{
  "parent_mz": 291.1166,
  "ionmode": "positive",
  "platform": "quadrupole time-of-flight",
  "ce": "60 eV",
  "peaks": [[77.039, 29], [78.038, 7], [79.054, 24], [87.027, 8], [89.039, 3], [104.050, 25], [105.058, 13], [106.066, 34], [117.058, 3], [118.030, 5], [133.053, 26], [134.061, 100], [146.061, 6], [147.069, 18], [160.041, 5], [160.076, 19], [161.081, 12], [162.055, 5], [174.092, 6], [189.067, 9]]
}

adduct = [M+H]+
neutral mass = 290.1089
candidate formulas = C10H21F2O5P (-0.5 ppm), C11H21ClF2O4 (-1.1 ppm), C15H18N2O2S (+1.5 ppm), C10H19ClN6S (+4.4 ppm), C13H17F3N2S (+9.9 ppm); 38 CHNOPSFCl formulas within 10 ppm
formula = C15H18N2O2S
precursor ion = C15H19N2O2S+
fragments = 134.061 C8H8NO+, 133.053 C8H7NO+, 106.066 C7H8N+, 104.050 C7H6N+, 79.054 C6H7+
groups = amide, thioether, pyridine, furan
smiles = Cc1ccc2oc(C(=O)N3CCSC(C)(C)C3)cc2n1
